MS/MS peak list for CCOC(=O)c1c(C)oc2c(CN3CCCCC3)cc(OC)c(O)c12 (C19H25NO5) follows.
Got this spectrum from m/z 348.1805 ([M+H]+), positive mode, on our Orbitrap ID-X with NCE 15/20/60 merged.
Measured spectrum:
big peaks (30-100%):
235.0600 [C12H11O5+]	263.0913 [C14H15O5+]
mid-size peaks (5-30%):
86.0961 [C5H12N+]	175.0389 [C10H7O3+]	189.0545 [C11H9O3+]	217.0499 [C12H9O4+]
small peaks (0-5%):
147.0439 [C9H7O2+]	161.0596 [C10H9O2+]
